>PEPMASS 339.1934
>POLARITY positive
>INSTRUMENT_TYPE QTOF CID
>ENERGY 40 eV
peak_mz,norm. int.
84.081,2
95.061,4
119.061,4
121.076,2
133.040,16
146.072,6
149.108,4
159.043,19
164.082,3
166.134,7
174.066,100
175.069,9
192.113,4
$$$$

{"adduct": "[M+H]+", "formula": "C18H22N6O", "smiles": "Cn1cc(-c2c[nH]cc2C(=O)N2CCC(c3ccnn3C)CC2)cn1"}
